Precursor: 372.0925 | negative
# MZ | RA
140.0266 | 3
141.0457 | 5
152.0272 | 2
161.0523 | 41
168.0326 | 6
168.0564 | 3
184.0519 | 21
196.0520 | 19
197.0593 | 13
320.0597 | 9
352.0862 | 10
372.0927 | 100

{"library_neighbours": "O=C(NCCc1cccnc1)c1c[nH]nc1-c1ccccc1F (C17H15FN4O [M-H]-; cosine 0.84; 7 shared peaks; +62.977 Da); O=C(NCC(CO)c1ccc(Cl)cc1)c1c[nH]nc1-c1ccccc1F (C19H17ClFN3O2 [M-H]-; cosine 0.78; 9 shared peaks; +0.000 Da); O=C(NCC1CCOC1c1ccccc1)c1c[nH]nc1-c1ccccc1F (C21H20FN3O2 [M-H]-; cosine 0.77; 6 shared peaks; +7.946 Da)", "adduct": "[M-H]-", "neutral_mass": "373.0993", "formula": "C19H17ClFN3O2", "neutral_losses": "FH (hydrogen fluoride) to 352.0862", "smiles": "n1[nH]cc(C(=O)NCC(OC)c2cccc(Cl)c2)c1-c1ccccc1F", "instrument": "Bruker timsTOF Pro 2", "collision_energy": "20/40/60 eV combined", "ccs": "190.5"}
